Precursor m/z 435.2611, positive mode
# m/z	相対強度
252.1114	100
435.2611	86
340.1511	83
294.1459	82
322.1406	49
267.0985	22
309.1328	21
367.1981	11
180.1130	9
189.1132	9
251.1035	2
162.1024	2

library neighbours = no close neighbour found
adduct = [M+H]+
candidate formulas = C15H34N10O3S (+0.5 ppm), C15H31F5N8O (-0.6 ppm), C23H30N8O (-1.0 ppm), C21H40FN2O2PS (+1.4 ppm), C17H35ClF4N6 (-2.2 ppm); 38 CHNOPSFCl formulas within 5 ppm
formula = C23H30N8O
fragments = 367.1981 C18H23N8O+; 322.1406 C16H16N7O+; 309.1328 C15H15N7O+; 294.1459 C15H16N7+; 189.1132 C10H13N4+
smiles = CN(C)C(=O)c1cc2cnc(Nc3ccc(N4CCNCC4)cn3)nc2n1C1CCCC1
name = Ribociclib
instrument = Orbitrap ID-X
collision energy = NCE 20/45/60 merged
